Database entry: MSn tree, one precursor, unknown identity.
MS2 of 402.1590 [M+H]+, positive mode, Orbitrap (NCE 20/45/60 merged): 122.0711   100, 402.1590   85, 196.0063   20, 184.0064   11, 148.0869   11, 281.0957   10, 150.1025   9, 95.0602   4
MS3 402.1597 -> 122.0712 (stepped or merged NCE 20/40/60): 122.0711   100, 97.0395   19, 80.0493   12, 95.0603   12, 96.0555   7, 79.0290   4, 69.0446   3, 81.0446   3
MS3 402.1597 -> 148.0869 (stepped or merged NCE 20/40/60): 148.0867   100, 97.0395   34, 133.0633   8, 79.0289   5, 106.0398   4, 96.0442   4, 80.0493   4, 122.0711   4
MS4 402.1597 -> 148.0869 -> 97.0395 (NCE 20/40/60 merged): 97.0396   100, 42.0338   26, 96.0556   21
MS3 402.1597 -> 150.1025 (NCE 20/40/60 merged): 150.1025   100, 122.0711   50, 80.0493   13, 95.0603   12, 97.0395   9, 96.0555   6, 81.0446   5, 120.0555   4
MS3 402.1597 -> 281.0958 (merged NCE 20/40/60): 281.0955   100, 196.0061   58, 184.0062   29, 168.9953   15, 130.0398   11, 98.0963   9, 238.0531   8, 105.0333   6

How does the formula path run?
C19H24N5O3S+ -(C13H16N2O3S)-> C6H8N3+
C19H24N5O3S+ -(C11H14N2O3S)-> C8H10N3+
C19H24N5O3S+ -(C11H12N2O3S)-> C8H12N3+
C19H24N5O3S+ -(C6H7N3)-> C13H17N2O3S+
What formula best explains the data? C19H23N5O3S. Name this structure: Ipsapirone. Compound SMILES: O=C1c2ccccc2S(=O)(=O)N1CCCCN1CCN(c2ncccn2)CC1.
